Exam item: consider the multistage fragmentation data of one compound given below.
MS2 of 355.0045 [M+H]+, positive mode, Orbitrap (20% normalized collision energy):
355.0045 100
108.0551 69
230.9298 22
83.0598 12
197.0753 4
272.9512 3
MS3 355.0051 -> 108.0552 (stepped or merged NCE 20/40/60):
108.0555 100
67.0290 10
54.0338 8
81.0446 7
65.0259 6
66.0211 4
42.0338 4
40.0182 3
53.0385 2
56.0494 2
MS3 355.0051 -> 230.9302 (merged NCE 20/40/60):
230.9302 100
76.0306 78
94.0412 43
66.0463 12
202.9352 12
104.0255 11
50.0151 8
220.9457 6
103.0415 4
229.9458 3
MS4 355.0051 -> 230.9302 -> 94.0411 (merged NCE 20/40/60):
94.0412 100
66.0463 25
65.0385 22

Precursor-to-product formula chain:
C12H12IN4O+ -(C7H6INO)-> C5H6N3+
C12H12IN4O+ -(C5H8N4)-> C7H4IO+
Formula	C12H11IN4O
Smiles	Cn1nccc1C=NNC(=O)c1ccccc1I
Name	2-iodo-N'-[(1-methyl-1H-pyrazol-5-yl)methylene]benzohydrazide
